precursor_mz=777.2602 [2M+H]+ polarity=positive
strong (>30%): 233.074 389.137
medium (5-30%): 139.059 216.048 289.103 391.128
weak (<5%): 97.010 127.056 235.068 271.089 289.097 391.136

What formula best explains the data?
C20H24N2O2S2
Precursor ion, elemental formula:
C40H49N4O4S4+
What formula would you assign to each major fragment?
216.048 C12H10NOS+; 139.059 C8H11S+; 127.056 C7H11S+; 97.010 C5H5S+
Canonical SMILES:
Cc1ccc(Cc2nc(C(=O)NC3CCOC4(CCSC4)C3)cs2)cc1
Which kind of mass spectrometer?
Bruker timsTOF Pro 2
Which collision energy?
20/40/60 eV combined
